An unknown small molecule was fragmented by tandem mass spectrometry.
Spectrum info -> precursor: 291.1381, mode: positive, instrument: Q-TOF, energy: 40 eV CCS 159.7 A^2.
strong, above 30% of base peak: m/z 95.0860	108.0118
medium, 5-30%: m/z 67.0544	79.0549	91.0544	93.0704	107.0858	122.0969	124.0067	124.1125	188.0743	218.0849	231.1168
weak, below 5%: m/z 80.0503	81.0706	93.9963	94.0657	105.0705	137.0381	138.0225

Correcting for [M+H]+, the parent compound comes out at 291.1381 - 1.0073 = 290.1308 Da.
Accurate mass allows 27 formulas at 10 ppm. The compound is C12H22N2O4S (+2.7 ppm, 3 rings plus double bonds).
Breaking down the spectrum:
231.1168 C10H19N2O2S+, loss of C2H4O2
218.0849 C9H16NO3S+, loss of C3H7NO
188.0743 C8H14NO2S+, loss of C4H9NO2
124.1125 C8H14N+, loss of C4H9NO4S
122.0969 C8H12N+, loss of C4H11NO4S
108.0118 C2H6NO2S+, loss of C10H17NO2
107.0858 C8H11+, loss of C4H12N2O4S
95.0860 C7H11+, loss of C5H12N2O4S
79.0549 C6H7+, loss of C6H16N2O4S
Compound: methyl (3aS,7aS)-2-(dimethylsulfamoyl)-octahydro-1H-isoindole-3a-carboxylate. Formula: C12H22N2O4S. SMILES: N1(S(=O)(=O)N(C)C)CC2CCCCC2(C(=O)OC)C1.
